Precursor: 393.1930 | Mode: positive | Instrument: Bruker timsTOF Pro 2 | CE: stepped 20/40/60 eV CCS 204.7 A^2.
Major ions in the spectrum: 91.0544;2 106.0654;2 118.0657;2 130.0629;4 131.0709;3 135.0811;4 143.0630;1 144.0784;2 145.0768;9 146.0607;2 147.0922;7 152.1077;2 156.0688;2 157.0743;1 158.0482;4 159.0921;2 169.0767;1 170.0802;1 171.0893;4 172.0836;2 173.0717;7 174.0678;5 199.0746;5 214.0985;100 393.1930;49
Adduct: [M+H]+
Formula: C22H24N4O3
Smiles: COc1ccccc1CCNC(=O)C(=O)Nc1cc(C)nn1-c1ccc(C)cc1
